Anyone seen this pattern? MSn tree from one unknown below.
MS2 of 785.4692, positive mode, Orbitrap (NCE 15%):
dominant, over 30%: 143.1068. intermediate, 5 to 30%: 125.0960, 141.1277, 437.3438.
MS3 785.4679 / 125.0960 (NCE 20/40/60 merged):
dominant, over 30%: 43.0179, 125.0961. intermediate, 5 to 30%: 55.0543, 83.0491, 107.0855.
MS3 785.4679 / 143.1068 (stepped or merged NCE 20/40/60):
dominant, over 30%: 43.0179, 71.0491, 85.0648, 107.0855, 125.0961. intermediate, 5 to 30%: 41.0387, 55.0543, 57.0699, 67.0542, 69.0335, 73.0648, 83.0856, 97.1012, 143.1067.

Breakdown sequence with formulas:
C41H69O14+, minus C33H56O13 gives C8H13O+
C41H69O14+, minus C33H54O12 gives C8H15O2+
Which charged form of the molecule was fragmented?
[M+H]+
Formula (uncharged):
C41H68O14
Any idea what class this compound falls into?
Steroidal glycosides
Q: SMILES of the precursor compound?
CC(C)(O)C1CCC(C)(C2C(O)CC3(C)C4CC(O)C5C(C)(C)C(OC6OCC(O)C(O)C6OC6OC(CO)C(O)C(O)C6O)CCC56CC46CCC23C)O1
Name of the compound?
Astragaloside III
Taxonomic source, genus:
Astragalus
